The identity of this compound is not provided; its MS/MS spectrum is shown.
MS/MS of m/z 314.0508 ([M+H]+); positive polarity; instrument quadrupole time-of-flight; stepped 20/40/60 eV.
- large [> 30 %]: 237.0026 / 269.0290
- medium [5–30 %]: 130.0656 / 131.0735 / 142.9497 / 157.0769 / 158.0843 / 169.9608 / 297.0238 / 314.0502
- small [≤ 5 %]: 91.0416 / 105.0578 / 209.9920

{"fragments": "297.0238 C12H14BrN2O2+; 269.0290 C11H14BrN2O+; 237.0026 C10H10BrN2+; 209.9920 C9H9BrN+; 169.9608 C6H5BrN+; 158.0843 C10H10N2+; 157.0769 C10H9N2+", "formula": "C12H16BrN3O2", "smiles": "n1c(N2CC(OC)CC2C(N)=O)ccc(Br)c1C"}
